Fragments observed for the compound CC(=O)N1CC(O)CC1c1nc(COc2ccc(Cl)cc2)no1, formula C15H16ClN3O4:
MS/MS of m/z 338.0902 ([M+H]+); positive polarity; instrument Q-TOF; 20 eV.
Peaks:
- 86.061 [69] [C4H8NO+]
- 128.071 [100] [C6H10NO2+]
- 141.011 [2] [C7H6ClO+]
- 156.067 [21]
- 166.007 [4]
- 183.033 [6] [C8H8ClN2O+]
